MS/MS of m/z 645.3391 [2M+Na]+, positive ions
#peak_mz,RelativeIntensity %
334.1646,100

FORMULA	C17H21N5O
INSTRUMENT	Bruker timsTOF Pro 2
COLLISION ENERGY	20/40/60 eV combined
CCS	260.7
